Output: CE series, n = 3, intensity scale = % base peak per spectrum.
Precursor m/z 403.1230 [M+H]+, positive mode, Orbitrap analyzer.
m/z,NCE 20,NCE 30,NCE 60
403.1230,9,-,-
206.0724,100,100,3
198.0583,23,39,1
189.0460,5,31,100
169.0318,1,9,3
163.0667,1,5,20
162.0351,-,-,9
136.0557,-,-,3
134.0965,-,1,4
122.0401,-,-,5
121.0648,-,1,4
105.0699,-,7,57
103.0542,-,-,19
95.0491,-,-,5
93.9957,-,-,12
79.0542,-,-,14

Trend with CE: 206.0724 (C10H9FN3O+) dominant early, 189.0460 (C10H6FN2O+) dominant late.
{"fragments": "206.0724 C10H9FN3O+, 198.0583 C9H12NO2S+, 189.0460 C10H6FN2O+, 163.0667 C9H8FN2+, 105.0699 C8H9+, 103.0542 C8H7+, 93.9957 CH4NO2S+, 79.0542 C6H7+", "formula": "C19H19FN4O3S", "smiles": "S(=O)(=O)(NC)c1cccc(C(C)NC(=O)c2cn[nH]c2-c2ccccc2F)c1"}
